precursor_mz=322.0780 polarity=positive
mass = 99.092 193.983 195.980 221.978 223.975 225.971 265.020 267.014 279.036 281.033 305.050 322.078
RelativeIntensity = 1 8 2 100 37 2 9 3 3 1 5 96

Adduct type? [M+H]+. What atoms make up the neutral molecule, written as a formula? C15H16ClN3OS. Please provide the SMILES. CC1CNCCN1C(=O)c1cnc(-c2ccccc2Cl)s1. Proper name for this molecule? 1-[2-(2-chlorophenyl)-1,3-thiazole-5-carbonyl]-2-methylpiperazine. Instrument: Bruker timsTOF Pro 2. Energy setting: 20 eV. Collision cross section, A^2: 179.2.
